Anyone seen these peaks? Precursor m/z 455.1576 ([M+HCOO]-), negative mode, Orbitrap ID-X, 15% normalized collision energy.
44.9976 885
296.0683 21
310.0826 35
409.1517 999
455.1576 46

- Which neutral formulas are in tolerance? C21H22N4O5 (+0.9 ppm), C11H29ClFN6O5P (-3.8 ppm), C20H26O9 (+4.2 ppm); 78 CHNOPSFCl formulas within 5 ppm
- Anyone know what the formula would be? C21H22N4O5
- Neutral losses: CH2O2 (formic acid from the adduct) to 409.1517
- Ring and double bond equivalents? 13
- Structure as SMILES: CC(C)(C)NC(=O)Cn1c(=O)n(Cc2ccc3c(c2)OCO3)c(=O)c2ncccc21
